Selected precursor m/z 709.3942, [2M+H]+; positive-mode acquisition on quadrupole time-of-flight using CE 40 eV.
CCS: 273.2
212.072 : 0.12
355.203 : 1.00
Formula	C21H26N2O3
Rdbe	10
Smiles	CC(C)COC1CCN(C(=O)c2nc(-c3ccccc3)oc2C2CC2)C1
